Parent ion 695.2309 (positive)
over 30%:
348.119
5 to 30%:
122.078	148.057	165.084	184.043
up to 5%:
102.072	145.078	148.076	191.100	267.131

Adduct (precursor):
[2M+H]+
Calculate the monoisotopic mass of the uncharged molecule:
347.1115
Q: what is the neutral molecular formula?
C14H19F2N3O3S
Formula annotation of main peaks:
165.084 C6H11F2N2O+; 148.057 C6H8F2NO+; 122.078 C5H10F2N+
Equivalents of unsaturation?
6
Which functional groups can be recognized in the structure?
sulfonamide; urea; benzene ring; pyrrolidine
Putative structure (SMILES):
CC(NC(=O)N1CCCC1C(F)F)c1cccc(S(N)(=O)=O)c1
Instrument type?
Bruker timsTOF Pro 2
CE:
20/40/60 eV combined
CCS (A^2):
236.6
